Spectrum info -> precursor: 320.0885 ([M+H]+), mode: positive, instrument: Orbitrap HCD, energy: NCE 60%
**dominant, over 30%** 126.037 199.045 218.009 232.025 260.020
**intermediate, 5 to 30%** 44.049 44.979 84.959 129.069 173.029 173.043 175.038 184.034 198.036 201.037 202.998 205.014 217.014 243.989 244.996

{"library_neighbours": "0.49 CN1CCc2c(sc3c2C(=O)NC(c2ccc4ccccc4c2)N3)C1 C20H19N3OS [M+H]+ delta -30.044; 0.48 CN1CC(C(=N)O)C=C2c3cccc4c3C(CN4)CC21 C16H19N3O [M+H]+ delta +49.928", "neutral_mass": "319.0813", "formula": "C15H17N3OS2", "fragments": "260.020 C13H10NOS2+; 232.025 C12H10NS2+; 218.009 C11H8NS2+", "groups": "lactam, tertiary amine, thiophene", "smiles": "Cc1ccsc1C1NC(=O)c2c(sc3c2CCN(C)C3)N1"}
